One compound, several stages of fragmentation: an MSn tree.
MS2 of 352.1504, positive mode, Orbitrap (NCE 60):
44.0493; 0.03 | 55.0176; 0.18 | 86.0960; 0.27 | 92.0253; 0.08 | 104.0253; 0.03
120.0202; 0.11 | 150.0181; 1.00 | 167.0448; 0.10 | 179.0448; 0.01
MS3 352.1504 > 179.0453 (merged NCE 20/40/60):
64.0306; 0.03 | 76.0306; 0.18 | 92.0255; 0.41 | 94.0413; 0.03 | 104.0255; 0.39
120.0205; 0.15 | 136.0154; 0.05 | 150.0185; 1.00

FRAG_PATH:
C16H22N3O6+ -(C8H15NO3)-> C8H7N2O3+
What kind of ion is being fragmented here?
[M+H]+
Neutral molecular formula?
C16H21N3O6
Inferred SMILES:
CC(C)CC(NC(=O)CCNC(=O)c1ccc([N+](=O)[O-])cc1)C(=O)O
Compound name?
N-((4-nitrophenyl)carbonyl)-beta-alanylleucine
